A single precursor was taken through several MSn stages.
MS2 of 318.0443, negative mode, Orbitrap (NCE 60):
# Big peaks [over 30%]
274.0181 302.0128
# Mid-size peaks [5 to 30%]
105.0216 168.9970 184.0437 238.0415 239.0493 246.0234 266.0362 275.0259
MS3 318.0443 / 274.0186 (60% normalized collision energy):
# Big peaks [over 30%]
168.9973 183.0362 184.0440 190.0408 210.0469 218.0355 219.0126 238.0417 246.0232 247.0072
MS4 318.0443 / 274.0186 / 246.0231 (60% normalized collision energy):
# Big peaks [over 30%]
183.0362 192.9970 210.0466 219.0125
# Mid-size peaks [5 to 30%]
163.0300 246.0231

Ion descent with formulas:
C15H10ClFN3O2-, minus C2H4O gives C13H6ClFN3O-, minus CO gives C12H6ClFN3-
Ion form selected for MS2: [M-H]-
What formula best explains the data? C15H11ClFN3O2
Compound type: Diazanaphthalenes / Benzodiazines
In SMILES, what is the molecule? COc1cc2ncnc(Nc3ccc(F)c(Cl)c3)c2cc1O
